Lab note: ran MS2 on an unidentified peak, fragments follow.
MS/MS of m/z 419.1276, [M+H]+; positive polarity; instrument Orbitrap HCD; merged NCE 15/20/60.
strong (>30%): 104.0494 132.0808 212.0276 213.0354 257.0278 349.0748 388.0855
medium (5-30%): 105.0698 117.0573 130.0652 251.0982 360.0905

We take [M+H]+, so the intact neutral weighs 419.1276 - 1.0073 = 418.1203 Da.
Of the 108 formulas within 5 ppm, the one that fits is C20H20ClFN4O3 (-1.1 ppm, RDBE 12).
Fragment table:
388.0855 C19H16ClFN3O3+, loss of methylamine (CH5N)
360.0905 C18H16ClFN3O2+, loss of C2H5NO
257.0278 C14H7ClFN2+, loss of C6H14N2O3
251.0982 C16H12FN2+, loss of C4H9ClN2O3
212.0276 C10H8ClFNO+, loss of C10H13N3O2
132.0808 C9H10N+, loss of C11H11ClFN3O3
104.0494 C7H6N+, loss of C13H15ClFN3O3
Structure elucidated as CNC(=O)CNC(=O)c1cccc(NC2CCN(c3ccc(Cl)c(F)c3)C2=O)c1; its formula is C20H20ClFN4O3.
Note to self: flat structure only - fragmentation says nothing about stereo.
